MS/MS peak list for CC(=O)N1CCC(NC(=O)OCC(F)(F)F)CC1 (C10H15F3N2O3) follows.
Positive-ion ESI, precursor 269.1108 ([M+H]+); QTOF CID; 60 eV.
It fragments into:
67.0544:3[C5H7+] 68.0491:6[C4H6N+] 80.0508:3 82.0647:19[C5H8N+] 83.0111:18[C2H2F3+] 84.0807:100[C5H10N+] 124.0206:3[C3H4F2NO2+]
